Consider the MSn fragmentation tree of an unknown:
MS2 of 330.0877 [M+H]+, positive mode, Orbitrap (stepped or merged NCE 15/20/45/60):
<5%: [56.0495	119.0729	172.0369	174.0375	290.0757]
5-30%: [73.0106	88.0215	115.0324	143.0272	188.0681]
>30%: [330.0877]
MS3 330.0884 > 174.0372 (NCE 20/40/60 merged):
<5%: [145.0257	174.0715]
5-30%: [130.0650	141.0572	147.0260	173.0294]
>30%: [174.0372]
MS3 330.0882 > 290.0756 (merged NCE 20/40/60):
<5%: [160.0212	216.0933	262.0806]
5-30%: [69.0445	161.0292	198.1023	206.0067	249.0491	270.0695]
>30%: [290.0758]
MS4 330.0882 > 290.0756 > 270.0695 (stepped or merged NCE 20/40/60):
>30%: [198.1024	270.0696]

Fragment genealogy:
C14H15F3N3OS+ -(F2H2)-> C14H13FN3OS+ -(FH)-> C14H12N3OS+
Q: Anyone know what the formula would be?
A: C14H14F3N3OS
Q: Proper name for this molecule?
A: 2-{4-[3-(trifluoromethyl)phenyl]-1-piperazinyl}-1,3-thiazol-4(5H)-one
Q: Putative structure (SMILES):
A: O=C1CSC(N2CCN(c3cccc(C(F)(F)F)c3)CC2)=N1
